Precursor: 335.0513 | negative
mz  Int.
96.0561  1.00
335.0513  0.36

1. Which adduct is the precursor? [M-H]-
2. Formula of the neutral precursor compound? C14H17BrN4O
3. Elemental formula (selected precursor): C14H16BrN4O-
4. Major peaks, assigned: 96.0561 C4H6N3-
5. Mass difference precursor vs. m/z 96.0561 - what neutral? C10H10BrNO
6. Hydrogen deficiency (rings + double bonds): 8
7. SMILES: C(C)(Cn1nc(C)nc1C)C(=O)Nc1ccc(Br)cc1
8. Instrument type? Orbitrap ID-X
9. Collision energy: merged NCE 20/30/60
